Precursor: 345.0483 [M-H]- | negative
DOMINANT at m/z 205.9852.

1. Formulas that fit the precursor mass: C15H14N4O2S2 (-0.7 ppm), C13H18Cl2F2O4 (+1.6 ppm), C10H6F4N8O2 (+1.7 ppm), C12H12F2N4O4S (+2.4 ppm), C14H18O6S2 (+3.2 ppm); 64 CHNOPSFCl formulas within 5 ppm
2. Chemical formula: C15H14N4O2S2
3. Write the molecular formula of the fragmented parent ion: C15H13N4O2S2-
4. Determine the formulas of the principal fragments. 205.9852 C8H4N3S2-
5. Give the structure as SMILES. C=CC1OCCC1NC(=O)Nc1nc2ccc3scnc3c2s1
6. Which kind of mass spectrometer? Orbitrap ID-X
7. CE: 30% (normalized)
